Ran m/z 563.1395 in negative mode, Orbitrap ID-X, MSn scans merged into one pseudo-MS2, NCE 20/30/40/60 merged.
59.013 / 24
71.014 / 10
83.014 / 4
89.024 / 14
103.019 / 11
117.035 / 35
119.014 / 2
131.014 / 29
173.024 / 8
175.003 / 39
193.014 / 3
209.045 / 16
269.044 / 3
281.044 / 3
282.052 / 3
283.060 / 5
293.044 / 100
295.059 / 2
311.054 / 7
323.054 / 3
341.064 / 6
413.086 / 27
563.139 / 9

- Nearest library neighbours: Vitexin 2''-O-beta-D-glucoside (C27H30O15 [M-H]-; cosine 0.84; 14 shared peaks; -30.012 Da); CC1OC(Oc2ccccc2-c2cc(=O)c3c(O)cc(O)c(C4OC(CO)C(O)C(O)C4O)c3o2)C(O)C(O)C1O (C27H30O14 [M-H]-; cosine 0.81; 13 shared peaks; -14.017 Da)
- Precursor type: [M-H]-
- Candidate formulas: C30H26ClFN2O6 (+0.8 ppm), C15H32F3N4O11PS (-1.8 ppm), C26H28O14 (-2.0 ppm), C24H27ClF5N4O2P (-2.2 ppm), C28H30F2O6S2 (+2.8 ppm); 381 CHNOPSFCl formulas within 5 ppm
- MolecularFormula: C26H28O14
- Fragment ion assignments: 413.086 C21H17O9-, 293.044 C17H9O5-, 175.003 C9H3O4-, 173.024 C10H5O3-, 131.014 C8H3O2-, 89.024 C3H5O3-, 71.014 C3H3O2-, 59.013 C2H3O2-
- Which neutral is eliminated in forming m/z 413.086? C5H10O5
- Which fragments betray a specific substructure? 59.013 = acetate or sugar cross-ring ion
- Classification: Phenylpropanoids and polyketides > Flavonoids > Flavonoid glycosides
- Which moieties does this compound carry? phenol; alcohol; glycoside; benzene ring
- Annotated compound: Isovitexin 2''-O-arabinoside
- Connectivity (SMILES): O=c1cc(-c2ccc(O)cc2)oc2cc(O)c(C3OC(CO)C(O)C(O)C3OC3OCC(O)C(O)C3O)c(O)c12
